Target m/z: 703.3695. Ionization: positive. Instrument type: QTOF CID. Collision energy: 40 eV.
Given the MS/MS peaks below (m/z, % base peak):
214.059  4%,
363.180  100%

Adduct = [2M+Na]+
Neutral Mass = 340.1899
Formula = C19H24N4O2
Precursor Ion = C38H48N8NaO4+
Smiles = CC(C)N(Cc1ccccc1)C(=O)NCCNC(=O)c1cccnc1
Name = N-(2-{[benzyl(propan-2-yl)carbamoyl]amino}ethyl)pyridine-3-carboxamide
